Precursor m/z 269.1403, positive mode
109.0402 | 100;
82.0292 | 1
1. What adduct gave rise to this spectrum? [M+H]+
2. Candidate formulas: C15H16N4O (+2.3 ppm), C11H24O5S (-5.3 ppm), C12H22F2O2S (+8.1 ppm); 17 CHNOPSFCl formulas within 10 ppm
3. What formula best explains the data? C15H16N4O
4. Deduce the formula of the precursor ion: C15H17N4O+
5. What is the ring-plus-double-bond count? 10
6. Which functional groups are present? amide, nitrile, benzene ring, pyrazole
7. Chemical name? N-[4-(1-cyano-1-methylethyl)phenyl]-1-methyl-1H-pyrazole-4-carboxamide
8. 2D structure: c1nn(C)cc1C(=O)Nc1ccc(C(C)(C)C#N)cc1
9. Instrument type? Bruker timsTOF Pro 2
10. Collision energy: 40 eV
11. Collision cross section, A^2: 172.6
